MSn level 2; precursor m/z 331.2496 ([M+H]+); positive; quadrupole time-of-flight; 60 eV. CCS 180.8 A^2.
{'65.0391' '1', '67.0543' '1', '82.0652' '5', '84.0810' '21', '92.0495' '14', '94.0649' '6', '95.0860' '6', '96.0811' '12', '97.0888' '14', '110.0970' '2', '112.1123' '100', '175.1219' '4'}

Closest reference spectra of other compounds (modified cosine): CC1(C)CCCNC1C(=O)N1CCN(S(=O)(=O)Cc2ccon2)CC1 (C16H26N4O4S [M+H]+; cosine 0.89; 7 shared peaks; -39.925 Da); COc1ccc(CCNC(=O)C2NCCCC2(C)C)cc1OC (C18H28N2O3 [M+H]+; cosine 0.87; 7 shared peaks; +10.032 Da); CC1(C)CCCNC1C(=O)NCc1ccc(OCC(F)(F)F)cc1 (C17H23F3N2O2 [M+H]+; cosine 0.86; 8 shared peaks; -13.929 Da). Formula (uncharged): C19H30N4O. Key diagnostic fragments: 84.0810 = tetrahydropyridinium (piperidine type). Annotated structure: CC1(C)CCCNC1C(=O)NC1CCN(Cc2cccnc2)CC1.
